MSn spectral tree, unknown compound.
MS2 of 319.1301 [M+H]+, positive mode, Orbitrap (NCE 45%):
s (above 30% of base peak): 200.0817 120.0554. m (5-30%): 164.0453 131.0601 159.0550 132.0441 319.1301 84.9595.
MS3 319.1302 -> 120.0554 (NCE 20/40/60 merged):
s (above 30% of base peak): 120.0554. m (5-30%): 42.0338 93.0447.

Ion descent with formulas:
C17H15N6O+ -(C11H9N3O)-> C6H6N3+
FORMULA: C17H14N6O
SMILES: Cc1cc(NC(=O)c2ccc3nccn3n2)n(-c2ccccc2)n1
